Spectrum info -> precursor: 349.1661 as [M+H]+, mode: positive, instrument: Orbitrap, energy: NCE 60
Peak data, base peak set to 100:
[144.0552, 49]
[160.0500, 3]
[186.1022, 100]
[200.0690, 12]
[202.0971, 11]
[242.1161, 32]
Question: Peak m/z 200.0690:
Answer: C10H8N4O+
Question: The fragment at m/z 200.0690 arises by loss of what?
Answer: C10H13O
Question: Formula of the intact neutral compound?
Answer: C20H20N4O2
Question: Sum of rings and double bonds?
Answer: 13
Question: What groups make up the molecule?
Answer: benzene ring; imidazole
Question: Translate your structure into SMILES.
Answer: CCCn1cnc2cc(-c3noc(COc4cccc(C)c4)n3)ccc21
Question: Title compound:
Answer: 5-{5-[(3-METHYLPHENOXY)METHYL]-1,2,4-OXADIAZOL-3-YL}-1-PROPYL-1H-1,3-BENZODIAZOLE
